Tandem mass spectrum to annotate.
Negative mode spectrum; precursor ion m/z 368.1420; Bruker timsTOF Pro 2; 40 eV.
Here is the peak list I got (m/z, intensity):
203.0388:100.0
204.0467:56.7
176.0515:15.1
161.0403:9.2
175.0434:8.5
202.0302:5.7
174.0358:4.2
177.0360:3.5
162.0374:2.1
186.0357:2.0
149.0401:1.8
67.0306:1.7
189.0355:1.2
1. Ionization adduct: [M-H]-
2. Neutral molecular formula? C20H20FN3O3
3. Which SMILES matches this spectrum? c1(-c2ccoc2)ccc(F)cc1C(=O)NC1CC(Cn2ccnc2)CC1O
